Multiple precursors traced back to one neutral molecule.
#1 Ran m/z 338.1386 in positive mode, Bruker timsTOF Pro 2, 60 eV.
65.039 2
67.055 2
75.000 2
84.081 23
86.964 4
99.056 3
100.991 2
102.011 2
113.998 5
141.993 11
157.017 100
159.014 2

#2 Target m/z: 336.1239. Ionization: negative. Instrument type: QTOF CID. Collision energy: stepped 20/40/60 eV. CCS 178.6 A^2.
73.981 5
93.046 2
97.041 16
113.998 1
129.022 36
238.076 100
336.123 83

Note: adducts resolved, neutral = 337.1313 from 338.1386 as [M+H]+, 337.1312 from 336.1239 as [M-H]-.
State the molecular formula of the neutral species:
C15H20ClN5O2
Annotated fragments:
from the [M-H]- precursor, 238.076 C11H13ClN3O-, 129.022 C5H6ClN2-, 97.041 C4H5N2O-
Predicted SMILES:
CCc1n[nH]c(C(=O)NC2CCCC2Oc2cnn(C)c2)c1Cl
Best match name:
4-chloro-3-ethyl-N-[(1S,2R)-2-[(1-methyl-1H-pyrazol-4-yl)oxy]cyclopentyl]-1H-pyrazole-5-carboxamide
